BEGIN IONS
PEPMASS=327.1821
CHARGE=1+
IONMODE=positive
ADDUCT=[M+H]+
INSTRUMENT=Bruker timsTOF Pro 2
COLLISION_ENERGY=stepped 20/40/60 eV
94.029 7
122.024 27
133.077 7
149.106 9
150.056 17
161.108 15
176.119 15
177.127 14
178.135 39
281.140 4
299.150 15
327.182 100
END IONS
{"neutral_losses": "C2H4 (ethylene) to 299.150", "formula": "C18H22N4O2", "smiles": "CCOc1ncccc1C(=O)NCc1ccnc(N2CCCC2)c1"}
